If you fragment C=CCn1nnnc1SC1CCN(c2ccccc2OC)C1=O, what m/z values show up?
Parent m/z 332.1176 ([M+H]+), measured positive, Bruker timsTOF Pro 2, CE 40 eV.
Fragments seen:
77.039:16  107.050:30  121.053:18  134.061:100  136.076:92  146.061:72  160.076:32  222.059:18
Collision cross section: 174.6
